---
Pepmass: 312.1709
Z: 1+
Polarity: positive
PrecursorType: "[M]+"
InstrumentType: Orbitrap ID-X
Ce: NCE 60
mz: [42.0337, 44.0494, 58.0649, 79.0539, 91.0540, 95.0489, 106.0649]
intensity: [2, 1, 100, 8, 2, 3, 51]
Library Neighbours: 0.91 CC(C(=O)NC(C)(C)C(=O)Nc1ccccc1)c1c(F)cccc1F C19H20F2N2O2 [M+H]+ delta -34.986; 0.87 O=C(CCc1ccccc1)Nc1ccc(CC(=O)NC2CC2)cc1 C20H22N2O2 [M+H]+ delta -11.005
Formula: C18H22N3O2+
Diagnostic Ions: 58.0649 = dimethyliminium
Smiles: C[N+](C)(CC(=O)Nc1ccccc1)CC(=O)Nc1ccccc1
Name: Carcainium
